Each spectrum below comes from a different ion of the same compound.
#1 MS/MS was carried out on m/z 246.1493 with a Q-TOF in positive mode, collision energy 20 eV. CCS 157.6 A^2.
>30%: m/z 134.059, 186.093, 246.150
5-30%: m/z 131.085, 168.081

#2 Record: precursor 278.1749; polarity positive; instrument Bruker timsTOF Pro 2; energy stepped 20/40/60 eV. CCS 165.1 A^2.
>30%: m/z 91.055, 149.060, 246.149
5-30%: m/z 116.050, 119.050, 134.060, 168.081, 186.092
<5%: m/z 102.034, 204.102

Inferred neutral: 277.1682 from 246.1493 as [M+H-CH3OH]+, 277.1676 from 278.1749 as [M+H]+
{"formula": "C16H23NO3", "fragments": "from the [M+H]+ precursor, 246.149 C15H20NO2+, 149.060 C9H9O2+, 134.060 C8H8NO+, 119.050 C8H7O+, 91.055 C7H7+", "name": "2-(methoxymethyl)-N-[(1s,3s)-3-(propan-2-yloxy)cyclobutyl]benzamide", "smiles": "COCc1ccccc1C(=O)NC1CC(OC(C)C)C1"}
